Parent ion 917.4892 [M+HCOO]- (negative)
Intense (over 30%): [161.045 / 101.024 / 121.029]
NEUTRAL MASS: 872.4922
FORMULA: C48H72O14
FRAGMENTS: 161.045 C6H9O5-; 121.029 C7H5O2-; 101.024 C4H5O3-
GROUPS: ester; alcohol; glycoside; benzene ring
SMILES: CC1(C)CC(OC(=O)c2ccccc2)C2(CO)C(O)CC3(C)C(=CCC4C5(C)CCC(OC6OCC(O)C(OC7OC(CO)C(O)C(O)C7O)C6O)C(C)(C)C5CCC43C)C2C1
REPORTED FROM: Glochidion eriocarpum
INSTRUMENT: Orbitrap ID-X
COLLISION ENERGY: NCE 20
